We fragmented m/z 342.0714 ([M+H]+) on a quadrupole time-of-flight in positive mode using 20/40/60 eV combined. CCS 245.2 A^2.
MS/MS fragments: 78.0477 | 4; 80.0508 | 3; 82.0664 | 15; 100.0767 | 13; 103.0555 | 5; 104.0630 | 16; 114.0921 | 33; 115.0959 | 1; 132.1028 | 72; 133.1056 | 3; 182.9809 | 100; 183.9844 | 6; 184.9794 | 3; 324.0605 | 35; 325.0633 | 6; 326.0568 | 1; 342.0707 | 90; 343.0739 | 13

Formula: C15H20BrNO3
Name: 2-(4-bromo-2-methylphenyl)-1-[(2S,4S)-2-(hydroxymethyl)-4-methoxypyrrolidin-1-yl]ethan-1-one
Smiles: COC1CC(CO)N(C(=O)Cc2ccc(Br)cc2C)C1
